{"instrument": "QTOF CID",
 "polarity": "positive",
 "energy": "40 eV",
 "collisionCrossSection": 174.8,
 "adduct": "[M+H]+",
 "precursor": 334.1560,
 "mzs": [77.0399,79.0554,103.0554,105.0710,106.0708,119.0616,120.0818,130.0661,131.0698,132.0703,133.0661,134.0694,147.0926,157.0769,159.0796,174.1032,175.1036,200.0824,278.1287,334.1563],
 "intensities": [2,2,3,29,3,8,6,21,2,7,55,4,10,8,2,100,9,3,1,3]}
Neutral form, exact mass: 333.1477. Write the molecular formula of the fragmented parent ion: C20H20N3O2+. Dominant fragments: 174.1032 C10H12N3+, 133.0661 C9H9O+, 105.0710 C8H9+. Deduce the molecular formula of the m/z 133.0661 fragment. C9H9O+. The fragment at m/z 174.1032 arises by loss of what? C10H8O2. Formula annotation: C20H19N3O2. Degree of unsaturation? 13. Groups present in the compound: amide, benzene ring, pyrazole. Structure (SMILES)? c1cccc2c1OCCC2C(=O)Nc1c(C)cnn1-c1ccccc1. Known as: N-(4-methyl-1-phenyl-1H-pyrazol-5-yl)-3,4-dihydro-2H-1-benzopyran-4-carboxamide.
